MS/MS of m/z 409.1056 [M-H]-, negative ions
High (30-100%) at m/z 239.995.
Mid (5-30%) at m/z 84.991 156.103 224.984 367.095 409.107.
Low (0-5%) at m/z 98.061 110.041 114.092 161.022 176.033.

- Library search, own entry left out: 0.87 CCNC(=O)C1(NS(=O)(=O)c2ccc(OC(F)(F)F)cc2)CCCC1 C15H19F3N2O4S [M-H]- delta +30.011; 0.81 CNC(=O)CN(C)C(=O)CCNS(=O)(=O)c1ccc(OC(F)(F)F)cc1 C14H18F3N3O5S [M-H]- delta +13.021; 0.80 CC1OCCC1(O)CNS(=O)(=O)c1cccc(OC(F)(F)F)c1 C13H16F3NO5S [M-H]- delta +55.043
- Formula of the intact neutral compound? C16H21F3N2O5S
- Peak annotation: 367.095 C14H18F3N2O4S-, 239.995 C7H5F3NO3S-, 224.984 C7H4F3O3S-, 161.022 C7H4F3O-, 156.103 C8H14NO2-, 84.991 CF3O-
- Tentative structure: CC1CN(C(=O)CCNS(=O)(=O)c2ccc(OC(F)(F)F)cc2)CC(C)O1
- Instrument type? Bruker timsTOF Pro 2
- Collision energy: 40 eV
- CCS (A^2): 190.4
